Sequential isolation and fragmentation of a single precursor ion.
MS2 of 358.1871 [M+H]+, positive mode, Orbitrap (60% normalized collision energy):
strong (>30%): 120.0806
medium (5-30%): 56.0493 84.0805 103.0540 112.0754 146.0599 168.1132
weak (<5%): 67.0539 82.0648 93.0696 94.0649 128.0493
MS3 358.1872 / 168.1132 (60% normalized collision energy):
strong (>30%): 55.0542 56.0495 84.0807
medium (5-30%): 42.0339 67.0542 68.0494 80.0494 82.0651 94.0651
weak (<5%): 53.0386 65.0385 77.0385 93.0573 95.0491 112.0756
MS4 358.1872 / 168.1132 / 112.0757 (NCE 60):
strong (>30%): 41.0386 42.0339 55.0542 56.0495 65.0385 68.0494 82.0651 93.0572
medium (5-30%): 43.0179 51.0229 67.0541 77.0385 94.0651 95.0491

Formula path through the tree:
C18H24N5O3+, minus C10H10N2O2 gives C8H14N3O+, minus C2H4N2 gives C6H10NO+
Q: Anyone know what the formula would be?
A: C18H23N5O3
Q: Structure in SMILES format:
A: c1ccc(CC(NC(N)=O)C(=O)N2CCC(c3nc(C)no3)CC2)cc1
